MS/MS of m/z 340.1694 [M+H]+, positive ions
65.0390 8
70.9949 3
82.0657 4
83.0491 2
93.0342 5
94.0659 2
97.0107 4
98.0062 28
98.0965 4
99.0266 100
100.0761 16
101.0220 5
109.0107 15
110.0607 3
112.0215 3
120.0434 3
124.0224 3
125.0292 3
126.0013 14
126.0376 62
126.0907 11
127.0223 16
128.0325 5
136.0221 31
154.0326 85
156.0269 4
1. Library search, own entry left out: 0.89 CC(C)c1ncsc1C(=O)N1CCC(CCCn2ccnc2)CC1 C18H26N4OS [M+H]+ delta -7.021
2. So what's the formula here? C16H25N3O3S
3. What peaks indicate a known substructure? 100.0761 = methylene-morpholinium
4. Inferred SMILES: CC(C)c1ncsc1C(=O)N1CCOC(CN2CCOCC2)C1
5. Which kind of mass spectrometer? Bruker timsTOF Pro 2
6. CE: 60 eV
7. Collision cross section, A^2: 174.7
